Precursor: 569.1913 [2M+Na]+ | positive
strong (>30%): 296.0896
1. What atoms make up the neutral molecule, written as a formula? C15H15NO4
2. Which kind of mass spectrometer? Bruker timsTOF Pro 2
3. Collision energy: 20 eV
4. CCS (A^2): 218.0
